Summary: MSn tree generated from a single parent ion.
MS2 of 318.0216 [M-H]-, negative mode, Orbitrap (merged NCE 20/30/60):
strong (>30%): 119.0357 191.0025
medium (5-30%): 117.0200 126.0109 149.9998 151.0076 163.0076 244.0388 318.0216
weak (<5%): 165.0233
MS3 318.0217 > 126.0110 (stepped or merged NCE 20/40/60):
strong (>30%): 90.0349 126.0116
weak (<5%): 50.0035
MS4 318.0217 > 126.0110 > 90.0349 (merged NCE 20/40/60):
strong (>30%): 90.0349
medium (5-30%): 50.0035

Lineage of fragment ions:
C13H9ClN5OS- -(C7H4N4OS)-> C6H5ClN- -(ClH)-> C6H4N-
1. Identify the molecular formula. C13H10ClN5OS
2. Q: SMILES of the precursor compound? O=C(CSc1ncnc2nc[nH]c12)Nc1ccccc1Cl
